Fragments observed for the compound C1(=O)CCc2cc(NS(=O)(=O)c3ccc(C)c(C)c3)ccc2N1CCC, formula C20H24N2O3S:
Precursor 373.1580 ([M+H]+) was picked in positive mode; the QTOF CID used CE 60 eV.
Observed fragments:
over 30% | 133.076 161.072 162.079
5 to 30% | 106.065 107.073 117.058 135.068 144.069
